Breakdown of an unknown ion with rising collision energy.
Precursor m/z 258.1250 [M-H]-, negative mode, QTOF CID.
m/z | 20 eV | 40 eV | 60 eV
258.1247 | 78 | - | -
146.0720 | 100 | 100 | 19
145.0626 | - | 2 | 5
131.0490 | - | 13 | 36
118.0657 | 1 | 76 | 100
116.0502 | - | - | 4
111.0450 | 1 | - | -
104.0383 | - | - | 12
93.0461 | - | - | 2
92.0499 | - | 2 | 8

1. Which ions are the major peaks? 146.0720 C8H8N3-
2. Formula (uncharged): C14H17N3O2
3. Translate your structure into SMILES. Cc1n[nH]c2cc(NC(=O)C3(O)CCCC3)ccc12
